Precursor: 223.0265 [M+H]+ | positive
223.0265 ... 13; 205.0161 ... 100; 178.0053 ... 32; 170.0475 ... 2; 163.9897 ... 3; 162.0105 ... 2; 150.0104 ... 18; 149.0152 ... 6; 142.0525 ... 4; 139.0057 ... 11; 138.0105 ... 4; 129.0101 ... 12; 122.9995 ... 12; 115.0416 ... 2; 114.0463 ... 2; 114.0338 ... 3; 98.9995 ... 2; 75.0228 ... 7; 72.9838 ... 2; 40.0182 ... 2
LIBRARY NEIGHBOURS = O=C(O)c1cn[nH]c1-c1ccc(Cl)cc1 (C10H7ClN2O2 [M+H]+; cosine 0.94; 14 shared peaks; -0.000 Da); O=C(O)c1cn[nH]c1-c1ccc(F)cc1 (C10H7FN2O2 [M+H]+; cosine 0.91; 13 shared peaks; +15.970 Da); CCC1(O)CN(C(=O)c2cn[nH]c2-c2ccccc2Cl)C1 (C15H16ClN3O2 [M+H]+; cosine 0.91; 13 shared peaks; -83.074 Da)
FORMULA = C10H7ClN2O2
FRAGMENTS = 205.0161 C10H6ClN2O+, 142.0525 C9H6N2+, 75.0228 C6H3+
NEUTRAL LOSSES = H2O (water) to 205.0161
SMILES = O=C(O)c1cn[nH]c1-c1cccc(Cl)c1
INSTRUMENT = Orbitrap ID-X, MSn scans merged into one pseudo-MS2
COLLISION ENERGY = stepped or merged NCE 20/30/40/60
